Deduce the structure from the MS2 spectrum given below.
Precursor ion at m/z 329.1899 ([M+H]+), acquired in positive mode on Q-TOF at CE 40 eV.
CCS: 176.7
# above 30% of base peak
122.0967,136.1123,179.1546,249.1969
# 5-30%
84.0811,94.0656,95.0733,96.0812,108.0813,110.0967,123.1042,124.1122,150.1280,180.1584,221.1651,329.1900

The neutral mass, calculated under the [M+H]+ assumption, is 329.1899 - 1.0073 = 328.1826 Da.
Of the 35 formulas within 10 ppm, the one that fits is C16H28N2O3S (+1.7 ppm, RDBE 4).
Fragment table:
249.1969 C15H25N2O+, loss of CH4O2S
179.1546 C11H19N2+, loss of C5H10O3S
150.1280 C10H16N+, loss of C6H13NO3S
136.1123 C9H14N+, loss of C7H15NO3S
123.1042 C8H13N+, loss of C8H16NO3S
122.0967 C8H12N+, loss of C8H17NO3S
110.0967 C7H12N+, loss of C9H17NO3S
96.0812 C6H10N+, loss of C10H19NO3S
94.0656 C6H8N+, loss of C10H21NO3S
Rough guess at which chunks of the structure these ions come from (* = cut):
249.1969 *C(C)(C)C(=O)N1CCC2C(CCCN2C2CC2)C1
179.1546 *N1CCC2C(CCCN2C2CC2)C1
123.1042 *C1CCCN(C2CC2)C1*
122.0967 *C1CCCN(C2CC2)C1*
Here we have 1-(1-cyclopropyl-decahydro-1,6-naphthyridin-6-yl)-2-methanesulfonyl-2-methylpropan-1-one, C16H28N2O3S, whose SMILES is CC(C)(C(=O)N1CCC2C(CCCN2C2CC2)C1)S(C)(=O)=O.
